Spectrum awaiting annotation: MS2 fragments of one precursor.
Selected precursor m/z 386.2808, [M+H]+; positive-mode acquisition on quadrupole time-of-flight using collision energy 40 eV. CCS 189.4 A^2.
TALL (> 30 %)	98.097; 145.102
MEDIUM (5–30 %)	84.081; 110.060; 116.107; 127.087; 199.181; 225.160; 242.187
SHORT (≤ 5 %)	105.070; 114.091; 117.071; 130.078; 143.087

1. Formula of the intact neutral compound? C23H35N3O2
2. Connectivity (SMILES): Cc1ccc2c(c1)C(NC(=O)N1CCC(OCCN3CCCC3)CC1)CCC2
3. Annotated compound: N-(7-methyl-1,2,3,4-tetrahydronaphthalen-1-yl)-4-[2-(pyrrolidin-1-yl)ethoxy]piperidine-1-carboxamide
